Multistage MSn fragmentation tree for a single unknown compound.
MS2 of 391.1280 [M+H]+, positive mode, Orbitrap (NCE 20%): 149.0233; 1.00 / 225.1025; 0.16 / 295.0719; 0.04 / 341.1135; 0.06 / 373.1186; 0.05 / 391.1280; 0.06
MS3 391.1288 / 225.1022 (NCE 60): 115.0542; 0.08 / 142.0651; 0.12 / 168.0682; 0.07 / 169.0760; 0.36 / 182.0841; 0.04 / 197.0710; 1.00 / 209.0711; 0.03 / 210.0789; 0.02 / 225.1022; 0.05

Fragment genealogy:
C22H19N2O5+, minus C8H6O4 gives C14H13N2O+
{"formula": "C22H18N2O5", "smiles": "O=C(Nc1ccc2c(c1)N(C(=O)c1ccco1)CCC2)c1ccc2c(c1)OCO2"}
